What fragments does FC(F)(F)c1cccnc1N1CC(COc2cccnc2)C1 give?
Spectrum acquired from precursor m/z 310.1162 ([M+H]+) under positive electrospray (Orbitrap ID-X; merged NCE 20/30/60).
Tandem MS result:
over 30%: 96.0441, 128.0303, 148.0756, 215.0792, 290.1103, 310.1162. 5 to 30%: 68.0491, 126.0346, 131.0602, 133.0520, 134.0600, 144.0253, 146.0210, 146.0600, 157.0572, 175.0480, 175.0666, 186.0526, 195.0729, 250.0976.
